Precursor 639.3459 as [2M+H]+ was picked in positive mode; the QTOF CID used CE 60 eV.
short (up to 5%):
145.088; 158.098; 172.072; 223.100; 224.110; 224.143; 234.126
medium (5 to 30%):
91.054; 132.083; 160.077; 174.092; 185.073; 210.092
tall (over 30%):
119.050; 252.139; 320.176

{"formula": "C20H21N3O", "fragments": "320.176 C20H22N3O+; 252.139 C17H18NO+; 119.050 C8H7O+", "smiles": "CCCc1ccccc1NC(=O)c1cccc(Cn2ccnc2)c1", "name": "3-[(1H-imidazol-1-yl)methyl]-N-(2-propylphenyl)benzamide"}
